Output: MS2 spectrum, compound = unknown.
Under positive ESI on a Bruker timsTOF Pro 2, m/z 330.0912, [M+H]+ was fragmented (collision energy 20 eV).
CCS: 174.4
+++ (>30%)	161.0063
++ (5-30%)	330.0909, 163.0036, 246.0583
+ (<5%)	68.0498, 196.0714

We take [M+H]+, so the intact neutral weighs 330.0912 - 1.0073 = 329.0839 Da.
Accurate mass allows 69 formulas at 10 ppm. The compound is C16H15N3O3S (+1.6 ppm, 11 rings plus double bonds).
Going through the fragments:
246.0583 C13H12NO2S+, loss of C3H4N2O
161.0063 C9H5OS+, loss of C7H11N3O2
68.0498 C4H6N+, loss of C12H10N2O3S
Suggested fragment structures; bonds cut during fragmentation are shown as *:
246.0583 *C1CC(O)CN1C(=O)c1cc2ccccc2s1
161.0063 *C(=O)c1cc2ccccc2s1
Compound: Cc1noc(C2CC(O)CN2C(=O)c2cc3ccccc3s2)n1; Formula: C16H15N3O3S
